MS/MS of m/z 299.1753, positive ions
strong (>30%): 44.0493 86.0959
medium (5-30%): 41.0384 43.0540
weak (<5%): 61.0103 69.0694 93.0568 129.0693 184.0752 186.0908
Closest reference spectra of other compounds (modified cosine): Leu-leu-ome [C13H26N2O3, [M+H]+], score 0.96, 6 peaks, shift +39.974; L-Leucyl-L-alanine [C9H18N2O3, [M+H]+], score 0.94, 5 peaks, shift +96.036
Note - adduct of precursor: [M+H]+
Which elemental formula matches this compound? C18H22N2O2
Calculated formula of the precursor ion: C18H23N2O2+
Total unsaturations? 9
Which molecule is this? (2S)-2-amino-4-methyl-N-(4-phenoxyphenyl)pentanamide
Structure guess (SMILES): CC(C)CC(N)C(=O)Nc1ccc(Oc2ccccc2)cc1
MS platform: Orbitrap ID-X
CE: NCE 60%
